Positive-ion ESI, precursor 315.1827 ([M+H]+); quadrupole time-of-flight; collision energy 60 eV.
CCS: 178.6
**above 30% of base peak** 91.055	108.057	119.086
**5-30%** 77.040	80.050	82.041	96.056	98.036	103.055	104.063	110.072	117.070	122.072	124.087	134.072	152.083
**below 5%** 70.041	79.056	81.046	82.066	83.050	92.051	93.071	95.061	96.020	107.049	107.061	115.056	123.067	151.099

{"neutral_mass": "314.1743", "precursor_ion": "C17H23N4O2+", "fragments": "134.072 C7H8N3+, 119.086 C9H11+, 108.057 C5H6N3+, 104.063 C8H8+, 91.055 C7H7+", "diagnostic_ions": "91.055 = benzyl/tropylium", "formula": "C17H22N4O2", "rdbe": "9", "groups": "amide, benzene ring", "smiles": "Cc1ccc(C)c(CC(=O)NCC2CCC(c3ncn[nH]3)O2)c1", "name": "2-(2,5-dimethylphenyl)-N-{[(2R,5S)-5-(1H-1,2,4-triazol-5-yl)oxolan-2-yl]methyl}acetamide"}
